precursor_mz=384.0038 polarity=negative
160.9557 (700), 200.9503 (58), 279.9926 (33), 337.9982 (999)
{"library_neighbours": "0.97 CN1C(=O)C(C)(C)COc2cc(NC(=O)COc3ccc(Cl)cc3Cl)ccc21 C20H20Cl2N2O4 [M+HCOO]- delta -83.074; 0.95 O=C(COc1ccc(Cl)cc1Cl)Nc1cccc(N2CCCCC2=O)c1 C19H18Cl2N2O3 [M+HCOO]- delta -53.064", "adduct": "[M+HCOO]-", "formula": "C15H11Cl2NO4", "smiles": "c12cc(NC(=O)COc3ccc(Cl)cc3Cl)ccc1OCO2", "instrument": "Orbitrap ID-X", "collision_energy": "NCE 20%"}
